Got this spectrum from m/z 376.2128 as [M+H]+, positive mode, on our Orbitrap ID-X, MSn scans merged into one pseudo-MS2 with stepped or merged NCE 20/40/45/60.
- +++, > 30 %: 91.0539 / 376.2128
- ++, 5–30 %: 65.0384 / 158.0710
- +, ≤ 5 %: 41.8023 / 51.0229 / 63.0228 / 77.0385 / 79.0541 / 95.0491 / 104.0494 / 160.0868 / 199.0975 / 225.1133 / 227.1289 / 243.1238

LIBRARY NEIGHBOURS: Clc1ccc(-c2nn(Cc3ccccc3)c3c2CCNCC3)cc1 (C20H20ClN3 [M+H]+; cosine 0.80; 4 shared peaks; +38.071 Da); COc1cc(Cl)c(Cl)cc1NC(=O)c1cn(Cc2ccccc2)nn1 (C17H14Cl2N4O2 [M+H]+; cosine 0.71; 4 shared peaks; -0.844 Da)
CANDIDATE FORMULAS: C22H25N5O (-1.0 ppm), C12H31F2N7S2 (+1.3 ppm), C19H26FN5O2 (-4.1 ppm); 22 CHNOPSFCl formulas within 5 ppm
FORMULA: C22H25N5O
PRECURSOR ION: C22H26N5O+
FRAGMENTS: 158.0710 C9H8N3+; 91.0539 C7H7+
DIAGNOSTIC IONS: 91.0539 = benzyl/tropylium
RDBE: 13
SMILES: Cc1cc(C)c2c(N3CCCC3)nc(C(=O)N(C)Cc3ccccc3)nc2n1
NAME: N-BENZYL-N,5,7-TRIMETHYL-4-(PYRROLIDIN-1-YL)PYRIDO[2,3-D]PYRIMIDINE-2-CARBOXAMIDE
